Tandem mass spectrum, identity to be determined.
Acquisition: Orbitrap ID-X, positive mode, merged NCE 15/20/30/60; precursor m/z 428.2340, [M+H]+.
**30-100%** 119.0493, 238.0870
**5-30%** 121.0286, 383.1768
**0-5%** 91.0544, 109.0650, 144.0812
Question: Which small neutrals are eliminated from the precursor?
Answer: C2H7N (dimethylamine or ethylamine) to 383.1768
Question: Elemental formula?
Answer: C27H29N3O2
Question: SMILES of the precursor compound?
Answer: Cc1ccccc1C(=O)Nc1ccc(C(=O)N2CCCC(N(C)C)c3ccccc32)cc1
Question: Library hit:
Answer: Mozavaptan
